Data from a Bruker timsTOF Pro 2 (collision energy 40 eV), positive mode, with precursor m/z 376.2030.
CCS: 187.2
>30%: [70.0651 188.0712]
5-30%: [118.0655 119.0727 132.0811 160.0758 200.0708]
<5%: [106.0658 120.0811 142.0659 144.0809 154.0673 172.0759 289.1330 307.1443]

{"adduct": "[M+H]+", "formula": "C23H25N3O2", "name": "1-cyclopropyl-N-{2-[(2,3-dihydro-1H-indol-1-yl)methyl]phenyl}-5-oxopyrrolidine-3-carboxamide", "smiles": "O=C(Nc1ccccc1CN1CCc2ccccc21)C1CC(=O)N(C2CC2)C1"}
